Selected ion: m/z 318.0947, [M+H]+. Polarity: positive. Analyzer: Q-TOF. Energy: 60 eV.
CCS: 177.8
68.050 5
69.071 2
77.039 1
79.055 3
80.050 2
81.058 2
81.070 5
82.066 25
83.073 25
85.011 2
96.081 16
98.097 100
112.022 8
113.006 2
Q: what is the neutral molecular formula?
C12H19N3O3S2
Annotated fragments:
112.022 C5H6NS+; 98.097 C6H12N+; 96.081 C6H10N+; 83.073 C5H9N+; 82.066 C5H8N+
What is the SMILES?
c1(S(N)(=O)=O)ccc(CNC(=O)C2NCCC2(C)C)s1
